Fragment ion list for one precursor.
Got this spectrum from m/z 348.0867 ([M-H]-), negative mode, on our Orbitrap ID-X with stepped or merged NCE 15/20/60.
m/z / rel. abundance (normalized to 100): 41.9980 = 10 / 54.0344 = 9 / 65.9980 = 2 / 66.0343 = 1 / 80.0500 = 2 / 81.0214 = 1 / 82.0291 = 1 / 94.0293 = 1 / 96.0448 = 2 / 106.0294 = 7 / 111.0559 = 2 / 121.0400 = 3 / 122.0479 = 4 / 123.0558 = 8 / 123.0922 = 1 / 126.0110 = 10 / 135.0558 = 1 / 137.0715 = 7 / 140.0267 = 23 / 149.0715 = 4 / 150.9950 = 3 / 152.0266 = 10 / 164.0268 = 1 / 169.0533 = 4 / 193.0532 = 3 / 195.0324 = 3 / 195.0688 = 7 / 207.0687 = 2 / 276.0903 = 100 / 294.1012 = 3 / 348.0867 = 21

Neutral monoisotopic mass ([M-H]-): 348.0867 + 1.0073 = 349.0940 Da
48 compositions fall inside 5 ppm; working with C15H16ClN5O3 (-0.5 ppm; RDBE 10).
Explaining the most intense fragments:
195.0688 C10H12ClN2-, loss of C5H3N3O3
169.0533 C8H10ClN2-, loss of C7H5N3O3
152.0266 C8H7ClN-, loss of C7H8N4O3
140.0267 C7H7ClN-, loss of C8H8N4O3
126.0110 C6H5ClN-, loss of C9H10N4O3
54.0344 C3H4N-, loss of C12H11ClN4O3
41.9980 CNO-, loss of C14H15ClN4O2; cyanate
Our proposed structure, O=C(O)Cn1cc(C(=O)N2CCN(c3cccc(Cl)c3)CC2)nn1, matches the formula C15H16ClN5O3.
